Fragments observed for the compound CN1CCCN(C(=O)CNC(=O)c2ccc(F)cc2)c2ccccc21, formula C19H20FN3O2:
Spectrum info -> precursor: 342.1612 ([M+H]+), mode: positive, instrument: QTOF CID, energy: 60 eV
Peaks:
#m/z	rel_int	label
75.0235	6
95.0296	52	C6H4F+
119.0608	29	C7H7N2+
120.0679	16	C7H8N2+
123.0244	100	C7H4FO+
130.0655	6	C9H8N+
135.0921	16	C8H11N2+
148.0999	27	C9H12N2+
Collision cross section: 179.1
